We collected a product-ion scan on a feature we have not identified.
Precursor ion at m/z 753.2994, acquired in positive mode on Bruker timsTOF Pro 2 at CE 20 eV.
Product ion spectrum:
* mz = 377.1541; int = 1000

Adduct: [2M+H]+
Formula: C19H24N2O4S
Smiles: CCOc1ccc(S(=O)(=O)NC2CCN(C(=O)CC)C2)c2ccccc12
